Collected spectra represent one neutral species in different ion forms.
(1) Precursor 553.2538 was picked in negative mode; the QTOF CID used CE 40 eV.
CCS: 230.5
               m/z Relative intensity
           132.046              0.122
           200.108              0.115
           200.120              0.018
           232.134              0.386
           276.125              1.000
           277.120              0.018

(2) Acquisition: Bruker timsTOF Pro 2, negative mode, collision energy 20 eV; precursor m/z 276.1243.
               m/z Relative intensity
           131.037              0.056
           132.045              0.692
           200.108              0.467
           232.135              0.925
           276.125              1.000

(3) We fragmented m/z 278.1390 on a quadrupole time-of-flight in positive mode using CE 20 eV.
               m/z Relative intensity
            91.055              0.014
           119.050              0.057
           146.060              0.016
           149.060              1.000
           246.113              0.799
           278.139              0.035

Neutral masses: 277.1305 from 553.2538 as [2M-H]-, 277.1316 from 276.1243 as [M-H]-, 277.1317 from 278.1390 as [M+H]+.
Question: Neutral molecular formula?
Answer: C15H19NO4
Question: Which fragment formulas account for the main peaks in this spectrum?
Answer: from the [M-H]- precursor, 232.135 C14H18NO2-; 200.108 C13H14NO-; 132.045 C8H6NO-; 131.037 C8H5NO-
Question: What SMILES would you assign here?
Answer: OC(=O)C1CCCN(C(=O)c2ccccc2COC)C1
